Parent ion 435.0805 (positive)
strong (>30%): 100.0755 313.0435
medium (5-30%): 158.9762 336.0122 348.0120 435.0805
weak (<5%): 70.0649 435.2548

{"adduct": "[M+H]+", "candidate_formulas": "C13H22O14S (+0.5 ppm), C20H20Cl2N4OS (-0.6 ppm), C18H15F5N2O3S (+2.0 ppm), C18H18F3O7P (-2.3 ppm); 173 CHNOPSFCl formulas within 5 ppm", "formula": "C20H20Cl2N4OS", "fragments": "348.0120 C16H12Cl2N3S+, 158.9762 C7H5Cl2+, 100.0755 C5H10NO+", "name": "2,6-dichlorobenzyl 5-(4-morpholinylmethyl)-4-phenyl-4H-1,2,4-triazol-3-yl sulfide", "smiles": "C1COCCN1Cc1nnc(SCc2c(Cl)cccc2Cl)n1-c1ccccc1", "instrument": "Orbitrap ID-X", "collision_energy": "30% (normalized)"}
